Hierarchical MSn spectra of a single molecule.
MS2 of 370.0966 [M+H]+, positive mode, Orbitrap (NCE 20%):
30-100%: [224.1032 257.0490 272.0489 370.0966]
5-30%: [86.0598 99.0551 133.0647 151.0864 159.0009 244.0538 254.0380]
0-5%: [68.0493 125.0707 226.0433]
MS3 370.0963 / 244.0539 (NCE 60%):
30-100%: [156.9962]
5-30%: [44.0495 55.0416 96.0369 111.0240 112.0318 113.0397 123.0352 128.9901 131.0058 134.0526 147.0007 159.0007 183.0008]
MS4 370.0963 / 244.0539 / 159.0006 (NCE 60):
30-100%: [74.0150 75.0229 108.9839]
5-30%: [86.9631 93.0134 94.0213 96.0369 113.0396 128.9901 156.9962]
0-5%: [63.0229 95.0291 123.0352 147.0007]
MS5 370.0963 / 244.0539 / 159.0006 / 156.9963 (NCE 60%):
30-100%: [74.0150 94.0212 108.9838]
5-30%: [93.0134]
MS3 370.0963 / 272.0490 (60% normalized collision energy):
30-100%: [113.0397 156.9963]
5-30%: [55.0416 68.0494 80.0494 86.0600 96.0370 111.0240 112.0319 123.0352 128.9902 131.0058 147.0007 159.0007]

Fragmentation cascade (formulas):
C16H18ClFN3O4+, minus C5H6N2O2 gives C11H12ClFNO2+, minus C4H7NO gives C7H5ClFO+
C16H18ClFN3O4+, minus C4H6N2O gives C12H12ClFNO3+
Q: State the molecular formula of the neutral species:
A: C16H17ClFN3O4
Q: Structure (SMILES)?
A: CCc1nnc(C2CC(O)CN2C(=O)COc2ccc(F)c(Cl)c2)o1
